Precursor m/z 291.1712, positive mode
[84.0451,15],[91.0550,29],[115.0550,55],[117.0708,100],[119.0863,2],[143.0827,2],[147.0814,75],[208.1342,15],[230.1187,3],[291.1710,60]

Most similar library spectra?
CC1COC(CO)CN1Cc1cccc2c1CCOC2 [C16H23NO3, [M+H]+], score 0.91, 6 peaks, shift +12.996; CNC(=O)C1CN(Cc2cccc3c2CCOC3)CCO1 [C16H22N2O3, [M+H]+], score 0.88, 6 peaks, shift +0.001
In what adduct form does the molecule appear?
[M+H]+
Possible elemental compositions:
C13H23FN2O4 (-0.9 ppm), C16H22N2O3 (+3.0 ppm), C15H27ClO3 (-3.3 ppm), C16H22F4 (-6.3 ppm), C16H25ClF2 (+9.1 ppm); 15 CHNOPSFCl formulas within 10 ppm
Which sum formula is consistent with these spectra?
C16H22N2O3
Key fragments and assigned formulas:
208.1342 C12H18NO2+, 147.0814 C10H11O+, 117.0708 C9H9+, 115.0550 C9H7+, 91.0550 C7H7+
Mass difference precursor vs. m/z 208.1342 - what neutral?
C4H5NO
Translate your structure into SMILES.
NC(=O)CC1CN(Cc2cccc3c2CCOC3)CCO1
MS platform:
Bruker timsTOF Pro 2
CE:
stepped 20/40/60 eV
Collision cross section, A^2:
169.8
